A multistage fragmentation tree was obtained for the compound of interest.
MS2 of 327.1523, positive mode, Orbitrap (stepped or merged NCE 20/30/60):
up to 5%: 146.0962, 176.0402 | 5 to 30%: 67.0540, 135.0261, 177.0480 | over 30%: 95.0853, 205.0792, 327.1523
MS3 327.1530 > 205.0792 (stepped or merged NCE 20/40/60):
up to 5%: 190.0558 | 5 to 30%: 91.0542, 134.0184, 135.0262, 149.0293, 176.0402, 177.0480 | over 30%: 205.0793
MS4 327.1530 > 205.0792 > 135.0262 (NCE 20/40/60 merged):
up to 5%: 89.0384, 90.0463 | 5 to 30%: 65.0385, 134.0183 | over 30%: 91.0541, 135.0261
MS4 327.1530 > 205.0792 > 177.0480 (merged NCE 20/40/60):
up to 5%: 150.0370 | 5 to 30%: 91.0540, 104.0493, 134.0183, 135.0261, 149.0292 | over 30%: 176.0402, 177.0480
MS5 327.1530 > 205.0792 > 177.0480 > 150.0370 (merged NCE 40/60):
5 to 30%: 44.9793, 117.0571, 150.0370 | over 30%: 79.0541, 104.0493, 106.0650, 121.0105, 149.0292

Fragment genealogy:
C19H23N2OS+ -(C8H10O)-> C11H13N2S+ -(C2H4)-> C9H9N2S+ -(CHN)-> C8H8NS+
Question: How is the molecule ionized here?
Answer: [M+H]+
Question: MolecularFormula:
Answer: C19H22N2OS
Question: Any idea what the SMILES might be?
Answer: C1C2CCC(C2)C1C(=O)Nc1nc(-c2ccc(CC)cc2)cs1
